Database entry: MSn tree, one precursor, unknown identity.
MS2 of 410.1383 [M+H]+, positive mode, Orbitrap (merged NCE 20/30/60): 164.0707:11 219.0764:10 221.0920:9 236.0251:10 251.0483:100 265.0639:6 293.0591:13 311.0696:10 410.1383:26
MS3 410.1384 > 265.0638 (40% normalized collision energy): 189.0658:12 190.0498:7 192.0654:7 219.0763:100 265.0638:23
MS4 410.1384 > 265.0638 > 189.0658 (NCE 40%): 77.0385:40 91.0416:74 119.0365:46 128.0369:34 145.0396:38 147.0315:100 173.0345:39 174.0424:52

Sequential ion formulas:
C18H24N3O6S+ -(C6H11NO3)-> C12H13N2O3S+ -(C2H4OS)-> C10H9N2O2+
{"formula": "C18H23N3O6S", "smiles": "COc1cc2[nH]c(CSCC(=O)NC(C(=O)O)C(C)C)nc(=O)c2cc1OC"}
